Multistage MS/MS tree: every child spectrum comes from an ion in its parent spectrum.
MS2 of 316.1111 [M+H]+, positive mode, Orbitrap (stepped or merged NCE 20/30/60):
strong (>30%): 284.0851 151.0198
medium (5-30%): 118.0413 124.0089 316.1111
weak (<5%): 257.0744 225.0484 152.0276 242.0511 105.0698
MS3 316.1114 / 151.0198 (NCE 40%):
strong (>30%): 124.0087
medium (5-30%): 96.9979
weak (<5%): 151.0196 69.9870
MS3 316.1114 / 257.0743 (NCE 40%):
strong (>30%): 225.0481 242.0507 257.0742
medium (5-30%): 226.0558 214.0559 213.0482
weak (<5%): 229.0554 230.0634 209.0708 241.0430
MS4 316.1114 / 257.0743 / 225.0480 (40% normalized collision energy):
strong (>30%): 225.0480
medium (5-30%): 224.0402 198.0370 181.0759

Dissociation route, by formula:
C16H18N3O2S+, minus C10H13O2 gives C6H5N3S+
C16H18N3O2S+, minus C2H5NO gives C14H13N2OS+, minus CH4O gives C13H9N2S+
{"formula": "C16H17N3O2S", "smiles": "COc1ccccc1C(CNc1ncnc2ccsc12)OC"}
